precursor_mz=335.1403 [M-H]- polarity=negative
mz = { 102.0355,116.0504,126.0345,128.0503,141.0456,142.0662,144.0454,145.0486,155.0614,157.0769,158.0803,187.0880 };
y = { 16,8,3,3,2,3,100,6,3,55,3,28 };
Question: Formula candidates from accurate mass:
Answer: C20H20N2O3 (+0.5 ppm), C8H23F2N6O4P (-3.2 ppm), C9H23ClF2N6O3 (-3.7 ppm), C14H22F2N2O5 (-6.3 ppm); 54 CHNOPSFCl formulas within 10 ppm
Question: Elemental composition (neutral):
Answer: C20H20N2O3
Question: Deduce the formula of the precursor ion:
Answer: C20H19N2O3-
Question: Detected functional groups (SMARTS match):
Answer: amide; phenol; nitrile; benzene ring; morpholine
Question: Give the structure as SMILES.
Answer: c1(CCC(=O)N2CCOC(c3cccc(C#N)c3)C2)ccc(O)cc1
Question: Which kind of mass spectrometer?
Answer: Bruker timsTOF Pro 2
Question: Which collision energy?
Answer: 40 eV
Question: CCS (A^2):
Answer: 179.7
